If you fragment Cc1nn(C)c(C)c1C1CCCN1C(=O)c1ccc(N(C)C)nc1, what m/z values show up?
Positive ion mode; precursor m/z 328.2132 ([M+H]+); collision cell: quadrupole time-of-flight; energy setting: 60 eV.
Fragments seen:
79.042:15[C5H5N+] 80.049:13[C5H6N+] 93.057:12[C6H7N+] 94.065:85[C6H8N+] 106.053:18[C6H6N2+] 121.076:22[C7H9N2+] 122.084:27[C7H10N2+] 149.071:100[C8H9N2O+]
